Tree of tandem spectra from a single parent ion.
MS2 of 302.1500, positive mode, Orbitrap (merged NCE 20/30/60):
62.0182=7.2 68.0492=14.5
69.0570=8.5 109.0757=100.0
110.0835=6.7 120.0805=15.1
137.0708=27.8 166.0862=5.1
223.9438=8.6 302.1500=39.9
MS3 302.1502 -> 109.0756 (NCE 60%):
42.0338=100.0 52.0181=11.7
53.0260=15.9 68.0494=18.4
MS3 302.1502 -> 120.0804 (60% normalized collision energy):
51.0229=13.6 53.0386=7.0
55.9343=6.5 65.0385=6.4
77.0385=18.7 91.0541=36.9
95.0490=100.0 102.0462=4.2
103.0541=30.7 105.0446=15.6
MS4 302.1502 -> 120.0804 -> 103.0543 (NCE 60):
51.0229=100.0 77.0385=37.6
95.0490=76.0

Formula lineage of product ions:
C16H20N3O3+ -(C10H11NO3)-> C6H9N2+
C16H20N3O3+ -(C8H10N2O3)-> C8H10N+ -(H3N)-> C8H7+
Precursor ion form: [M+H]+
Candidate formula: C16H19N3O3
Compound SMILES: n1[nH]c(C)c(CC(=O)NC(Cc2ccccc2)C(=O)O)c1C
